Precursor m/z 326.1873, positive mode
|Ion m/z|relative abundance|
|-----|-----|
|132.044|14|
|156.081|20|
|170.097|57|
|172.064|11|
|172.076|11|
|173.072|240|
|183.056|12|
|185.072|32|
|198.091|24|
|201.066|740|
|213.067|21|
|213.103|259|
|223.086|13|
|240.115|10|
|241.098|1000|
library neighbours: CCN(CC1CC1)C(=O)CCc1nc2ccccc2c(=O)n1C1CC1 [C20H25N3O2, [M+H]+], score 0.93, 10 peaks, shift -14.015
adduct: [M+H]+
neutral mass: 325.1790
candidate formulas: C19H23N3O2 (+3.1 ppm), C14H23F4N3O (+7.1 ppm), C16H27N3O2S (-7.3 ppm), C9H27N9S2 (-9.4 ppm), C13H28ClN3O4 (+9.8 ppm); 27 CHNOPSFCl formulas within 10 ppm
formula: C19H23N3O2
precursor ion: C19H24N3O2+
smiles: O=C(CCc1nc2ccccc2c(=O)n1C1CC1)NCC1CCC1
instrument: Bruker timsTOF Pro 2
collision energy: 40 eV
ccs: 184.3
